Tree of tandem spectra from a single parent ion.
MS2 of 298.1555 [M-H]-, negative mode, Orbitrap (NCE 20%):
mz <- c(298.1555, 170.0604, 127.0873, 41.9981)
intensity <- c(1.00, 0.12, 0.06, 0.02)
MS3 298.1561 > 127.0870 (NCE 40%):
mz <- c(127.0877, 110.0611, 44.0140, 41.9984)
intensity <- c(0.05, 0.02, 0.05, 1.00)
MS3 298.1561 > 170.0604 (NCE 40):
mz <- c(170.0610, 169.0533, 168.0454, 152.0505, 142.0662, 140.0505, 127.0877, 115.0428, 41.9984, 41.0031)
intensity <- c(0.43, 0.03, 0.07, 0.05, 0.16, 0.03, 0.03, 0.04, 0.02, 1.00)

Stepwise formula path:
C17H20N3O2- -(C11H9NO)-> C6H11N2O-
C17H20N3O2- -(C6H12N2O)-> C11H8NO-
Q: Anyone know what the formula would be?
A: C17H21N3O2
Q: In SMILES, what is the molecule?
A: NC(=O)C1CCCCN1C(=O)CCc1ccc2[nH]ccc2c1
